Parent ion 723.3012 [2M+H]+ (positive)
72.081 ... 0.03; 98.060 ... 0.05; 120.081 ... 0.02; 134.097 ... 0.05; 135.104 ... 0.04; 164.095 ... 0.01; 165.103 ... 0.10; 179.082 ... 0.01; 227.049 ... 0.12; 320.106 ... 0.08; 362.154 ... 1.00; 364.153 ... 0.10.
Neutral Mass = 361.1460
Formula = C18H23N3O3S
Smiles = CC(C)c1ccc(NS(=O)(=O)c2c[nH]c(C(=O)N3CCCC3)c2)cc1
Instrument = Bruker timsTOF Pro 2
Collision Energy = 20/40/60 eV combined
Ccs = 263.1
